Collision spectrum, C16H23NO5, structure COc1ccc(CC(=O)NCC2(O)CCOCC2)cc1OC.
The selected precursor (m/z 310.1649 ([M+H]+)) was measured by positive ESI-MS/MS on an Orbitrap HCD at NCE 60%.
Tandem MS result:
INTENSE:
97.0645 151.0753
MODERATE:
67.0539 69.0696 79.0539 84.0805 96.0805
FAINT:
43.0177 81.0570 107.0489 108.0567 114.0911
